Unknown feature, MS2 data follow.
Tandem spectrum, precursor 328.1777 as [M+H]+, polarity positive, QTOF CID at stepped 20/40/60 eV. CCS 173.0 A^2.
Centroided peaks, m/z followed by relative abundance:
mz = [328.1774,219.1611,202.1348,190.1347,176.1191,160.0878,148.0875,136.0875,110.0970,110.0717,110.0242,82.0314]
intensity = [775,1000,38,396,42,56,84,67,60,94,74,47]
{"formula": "C17H21N5O2", "smiles": "O=C(Cc1ccon1)N1CC(c2nc(C3CC3)n[nH]2)C(C2CC2)C1"}
